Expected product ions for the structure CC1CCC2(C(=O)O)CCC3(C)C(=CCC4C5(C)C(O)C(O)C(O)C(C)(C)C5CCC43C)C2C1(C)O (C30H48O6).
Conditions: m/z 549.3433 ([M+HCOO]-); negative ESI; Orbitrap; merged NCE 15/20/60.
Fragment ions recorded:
71.0498 4
393.3135 3
419.2932 4
421.3091 33
439.3203 7
443.3136 3
485.3250 9
503.3358 100
